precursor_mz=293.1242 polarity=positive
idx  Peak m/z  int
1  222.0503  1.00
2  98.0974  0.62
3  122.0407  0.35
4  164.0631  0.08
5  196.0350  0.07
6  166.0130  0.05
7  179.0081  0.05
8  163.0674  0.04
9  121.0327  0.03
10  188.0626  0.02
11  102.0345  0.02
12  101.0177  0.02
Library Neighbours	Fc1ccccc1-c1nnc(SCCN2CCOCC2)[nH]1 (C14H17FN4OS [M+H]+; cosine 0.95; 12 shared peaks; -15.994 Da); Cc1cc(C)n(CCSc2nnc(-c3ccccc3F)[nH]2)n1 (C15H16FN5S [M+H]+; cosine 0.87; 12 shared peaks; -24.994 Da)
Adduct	[M+H]+
Candidate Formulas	C13H16N4O4 (-0.8 ppm), C14H17FN4S (+3.9 ppm), C8H19F3N4O2S (-4.0 ppm), C10H17FN4O5 (-4.7 ppm), C11H13FN8O (-9.3 ppm); 26 CHNOPSFCl formulas within 10 ppm
Formula	C14H17FN4S
Fragments	222.0503 C10H9FN3S+, 196.0350 C8H7FN3S+, 179.0081 C8H4FN2S+, 164.0631 C8H7FN3+, 98.0974 C6H12N+
Neutral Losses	C4H9N (pyrrolidine) to 222.0503
Smiles	Fc1ccccc1-c1nnc(SCCN2CCCC2)[nH]1
Instrument	Bruker timsTOF Pro 2
Collision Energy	40 eV
Ccs	161.8
